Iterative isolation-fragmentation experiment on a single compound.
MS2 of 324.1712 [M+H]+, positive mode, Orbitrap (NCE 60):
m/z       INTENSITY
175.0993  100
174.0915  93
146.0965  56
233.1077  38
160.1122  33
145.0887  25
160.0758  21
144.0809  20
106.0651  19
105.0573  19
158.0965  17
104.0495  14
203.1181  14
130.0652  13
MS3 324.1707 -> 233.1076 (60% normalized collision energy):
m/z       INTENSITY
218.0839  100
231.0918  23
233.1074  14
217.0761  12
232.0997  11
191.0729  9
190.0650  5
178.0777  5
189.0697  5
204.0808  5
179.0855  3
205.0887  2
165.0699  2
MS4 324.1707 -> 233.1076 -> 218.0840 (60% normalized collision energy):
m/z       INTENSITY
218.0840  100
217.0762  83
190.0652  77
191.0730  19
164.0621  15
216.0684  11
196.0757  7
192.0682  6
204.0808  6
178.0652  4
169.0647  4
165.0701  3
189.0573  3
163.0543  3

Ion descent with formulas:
C19H22N3O2+ -(C3H9NO2)-> C16H13N2+ -(CH3)-> C15H10N2+
1. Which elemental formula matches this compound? C19H21N3O2
2. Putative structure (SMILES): Cc1ccc(NC2CCCN(c3ccccc3)C2=O)cc1C(N)=O
